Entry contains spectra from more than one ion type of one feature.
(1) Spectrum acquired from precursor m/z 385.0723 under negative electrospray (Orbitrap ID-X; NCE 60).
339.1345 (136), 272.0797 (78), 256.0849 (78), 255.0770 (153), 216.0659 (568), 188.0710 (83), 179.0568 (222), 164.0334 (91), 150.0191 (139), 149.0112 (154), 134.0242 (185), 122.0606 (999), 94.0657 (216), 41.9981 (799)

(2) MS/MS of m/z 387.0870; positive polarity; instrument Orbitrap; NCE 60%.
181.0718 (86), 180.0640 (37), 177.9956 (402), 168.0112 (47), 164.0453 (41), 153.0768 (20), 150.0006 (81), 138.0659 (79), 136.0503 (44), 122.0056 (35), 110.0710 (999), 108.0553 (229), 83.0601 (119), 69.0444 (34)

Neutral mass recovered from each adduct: 386.0796 from 385.0723 as [M-H]-; 386.0797 from 387.0870 as [M+H]+.
Suggest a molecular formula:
C16H14N6O4S
What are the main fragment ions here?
from the [M-H]- precursor, 179.0568 C7H7N4O2-, 164.0334 C6H4N4O2-, 41.9981 CNO-
Tentative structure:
Cn1ccnc1C1(CNC(=O)c2cc3cc[nH]c(=O)c3s2)NC(=O)NC1=O
